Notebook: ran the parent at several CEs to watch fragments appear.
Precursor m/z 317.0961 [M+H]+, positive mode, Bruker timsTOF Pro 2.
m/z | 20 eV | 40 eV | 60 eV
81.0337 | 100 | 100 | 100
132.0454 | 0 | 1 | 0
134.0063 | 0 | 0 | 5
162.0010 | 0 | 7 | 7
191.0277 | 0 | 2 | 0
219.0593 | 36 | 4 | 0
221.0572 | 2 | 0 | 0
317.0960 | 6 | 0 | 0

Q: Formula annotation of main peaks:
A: 219.0593 C11H11N2OS+, 81.0337 C5H5O+
Q: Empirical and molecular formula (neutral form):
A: C16H16N2O3S
Q: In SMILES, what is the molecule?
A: c1(SCCCO)nc2ccccc2c(=O)n1Cc1ccco1
Q: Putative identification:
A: 3-[(furan-2-yl)methyl]-2-[(3-hydroxypropyl)sulfanyl]-3,4-dihydroquinazolin-4-one
